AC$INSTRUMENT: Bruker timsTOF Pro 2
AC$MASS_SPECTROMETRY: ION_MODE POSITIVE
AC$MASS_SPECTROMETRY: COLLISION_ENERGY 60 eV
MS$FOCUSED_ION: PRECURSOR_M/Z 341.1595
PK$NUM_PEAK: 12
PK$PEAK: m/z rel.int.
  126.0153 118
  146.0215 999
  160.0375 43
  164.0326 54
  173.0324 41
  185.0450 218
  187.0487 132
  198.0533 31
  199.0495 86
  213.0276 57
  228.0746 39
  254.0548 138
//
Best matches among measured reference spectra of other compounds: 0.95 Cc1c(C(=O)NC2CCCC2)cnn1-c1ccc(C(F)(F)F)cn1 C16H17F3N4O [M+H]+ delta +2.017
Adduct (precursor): [M+H]+
Neutral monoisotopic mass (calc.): 340.1511
Candidate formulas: C13H29ClN4S2 (0.0 ppm), C13H20F4N4O2 (0.0 ppm), C18H23ClF2N2 (+1.3 ppm), C16H19F3N4O (+3.3 ppm), C14H24N6S2 (+5.4 ppm); 50 CHNOPSFCl formulas within 10 ppm
Write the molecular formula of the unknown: C16H19F3N4O
Detected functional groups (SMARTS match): amide; pyridine; pyrazole; trifluoromethyl
Which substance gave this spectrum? 5-methyl-N-(2-methylbutan-2-yl)-1-[5-(trifluoromethyl)pyridin-2-yl]-1H-pyrazole-4-carboxamide
Any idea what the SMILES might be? CCC(C)(C)NC(=O)c1cnn(-c2ccc(C(F)(F)F)cn2)c1C
